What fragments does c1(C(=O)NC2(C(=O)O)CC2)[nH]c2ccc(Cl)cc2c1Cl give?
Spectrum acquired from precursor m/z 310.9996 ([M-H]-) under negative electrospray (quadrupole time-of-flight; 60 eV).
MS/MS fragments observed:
208.9671(10) <C9H3Cl2N2->
183.9728(27) <C8H4Cl2N->
172.9912(8) <C9H2ClN2->
147.9957(100) <C8H3ClN->
112.0187(2) <C8H2N->
Collision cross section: 244.8
